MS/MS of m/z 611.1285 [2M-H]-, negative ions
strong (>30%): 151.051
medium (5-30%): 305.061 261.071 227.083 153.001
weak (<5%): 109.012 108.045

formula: C14H14N2O4S
fragments: 153.001 C7H5O2S-; 151.051 C7H7N2O2-
smiles: Cn1cc(C(=O)NC(CC(=O)O)c2cccs2)ccc1=O
instrument: Bruker timsTOF Pro 2
collision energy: 60 eV
ccs: 230.2
